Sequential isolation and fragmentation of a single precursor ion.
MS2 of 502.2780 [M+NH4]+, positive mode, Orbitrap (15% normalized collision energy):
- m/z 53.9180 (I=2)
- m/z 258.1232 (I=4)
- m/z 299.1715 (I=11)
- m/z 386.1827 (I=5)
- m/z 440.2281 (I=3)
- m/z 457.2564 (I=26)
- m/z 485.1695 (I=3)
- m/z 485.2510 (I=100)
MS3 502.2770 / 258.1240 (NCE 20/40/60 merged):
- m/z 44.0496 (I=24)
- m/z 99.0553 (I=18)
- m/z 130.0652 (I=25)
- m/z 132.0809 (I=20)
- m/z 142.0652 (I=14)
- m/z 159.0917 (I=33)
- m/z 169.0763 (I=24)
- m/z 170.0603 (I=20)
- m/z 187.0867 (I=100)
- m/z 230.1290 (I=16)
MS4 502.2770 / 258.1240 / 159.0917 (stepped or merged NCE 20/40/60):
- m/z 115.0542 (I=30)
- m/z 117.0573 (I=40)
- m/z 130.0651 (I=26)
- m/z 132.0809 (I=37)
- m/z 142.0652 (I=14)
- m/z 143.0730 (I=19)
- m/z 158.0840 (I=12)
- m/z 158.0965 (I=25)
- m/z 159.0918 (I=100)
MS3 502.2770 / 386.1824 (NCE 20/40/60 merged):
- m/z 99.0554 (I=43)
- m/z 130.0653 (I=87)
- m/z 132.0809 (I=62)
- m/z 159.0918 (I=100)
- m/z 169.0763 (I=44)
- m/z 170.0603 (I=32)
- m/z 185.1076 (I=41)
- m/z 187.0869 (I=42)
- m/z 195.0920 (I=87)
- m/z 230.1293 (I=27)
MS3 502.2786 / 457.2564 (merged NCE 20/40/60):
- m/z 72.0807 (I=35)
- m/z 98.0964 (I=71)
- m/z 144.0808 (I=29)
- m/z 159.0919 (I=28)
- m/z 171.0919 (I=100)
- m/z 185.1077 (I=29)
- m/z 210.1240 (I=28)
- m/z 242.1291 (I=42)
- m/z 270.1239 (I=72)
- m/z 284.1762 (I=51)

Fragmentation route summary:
C24H36N7O5+, minus CH3NO gives C23H33N6O4+
- Formula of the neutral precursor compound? C24H32N6O5
- Any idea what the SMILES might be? CC1NC(=O)CNC(=O)C(C(C)C)NC(=O)C(C)NC(=O)C(Cc2c[nH]c3ccccc23)NC1=O
